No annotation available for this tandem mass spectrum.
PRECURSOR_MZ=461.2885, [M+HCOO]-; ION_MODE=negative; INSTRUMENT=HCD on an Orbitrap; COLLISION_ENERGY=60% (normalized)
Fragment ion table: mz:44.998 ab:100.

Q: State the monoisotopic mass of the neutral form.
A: 416.2900
Q: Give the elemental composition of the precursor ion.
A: C23H37N6O4-
Q: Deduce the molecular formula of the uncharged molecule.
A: C22H36N6O2
Q: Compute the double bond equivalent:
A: 8
Q: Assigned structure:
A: NC(=O)C1CCN(c2nnc(C3CCCC3)n2CCC(=O)N2CCCCCC2)CC1
